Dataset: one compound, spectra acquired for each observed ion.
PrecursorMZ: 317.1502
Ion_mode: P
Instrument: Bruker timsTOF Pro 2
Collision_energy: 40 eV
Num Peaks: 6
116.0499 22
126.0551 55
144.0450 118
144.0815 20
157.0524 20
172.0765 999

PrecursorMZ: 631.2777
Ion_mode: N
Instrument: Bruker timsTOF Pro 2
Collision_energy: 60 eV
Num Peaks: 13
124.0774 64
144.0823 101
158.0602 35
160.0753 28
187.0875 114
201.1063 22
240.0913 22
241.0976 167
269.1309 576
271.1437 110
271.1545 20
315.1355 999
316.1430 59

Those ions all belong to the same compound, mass 316.1429 from 317.1502 as [M+H]+; 316.1425 from 631.2777 as [2M-H]-.
formula	C17H20N2O4
fragments	from the [M+H]+ precursor, 172.0765 C11H10NO+, 144.0450 C9H6NO+, 126.0551 C6H8NO2+
smiles	CCn1cc(C(=O)N2CCCC(O)(C(=O)O)C2)c2ccccc21
